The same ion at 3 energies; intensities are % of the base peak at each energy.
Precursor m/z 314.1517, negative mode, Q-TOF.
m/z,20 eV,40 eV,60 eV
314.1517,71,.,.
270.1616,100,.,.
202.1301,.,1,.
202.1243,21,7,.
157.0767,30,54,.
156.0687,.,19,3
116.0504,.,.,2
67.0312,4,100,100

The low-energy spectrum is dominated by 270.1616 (C16H20N3O-), the high-energy spectrum by 67.0312 (C3H3N2-).
Identify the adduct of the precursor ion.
[M-H]-
Peak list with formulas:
270.1616 C16H20N3O-, 202.1243 C13H16NO-, 157.0767 C10H9N2-, 67.0312 C3H3N2-
Which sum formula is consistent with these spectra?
C17H21N3O3
Elucidated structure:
CC(C)CC(NC(=O)c1ccc(Cn2ccnc2)cc1)C(=O)O
